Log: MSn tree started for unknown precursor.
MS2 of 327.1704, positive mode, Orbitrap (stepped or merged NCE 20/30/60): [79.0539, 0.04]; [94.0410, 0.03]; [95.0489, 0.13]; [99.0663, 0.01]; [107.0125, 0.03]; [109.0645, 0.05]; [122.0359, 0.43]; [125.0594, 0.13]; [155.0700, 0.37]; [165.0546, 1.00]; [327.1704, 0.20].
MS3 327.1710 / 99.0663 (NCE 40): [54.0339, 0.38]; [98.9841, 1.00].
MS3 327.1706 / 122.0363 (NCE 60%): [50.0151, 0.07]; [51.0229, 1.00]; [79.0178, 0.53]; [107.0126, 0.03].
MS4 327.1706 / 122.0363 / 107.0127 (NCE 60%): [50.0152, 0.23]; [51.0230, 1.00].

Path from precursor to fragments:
C19H23N2O3+, minus C12H17N2O gives C7H6O2+, minus CH3 gives C6H3O2+
{"adduct": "[M+H]+", "formula": "C19H22N2O3", "smiles": "COc1cc(OC)cc(C(=O)N2CCC(Nc3ccccc3)C2)c1"}
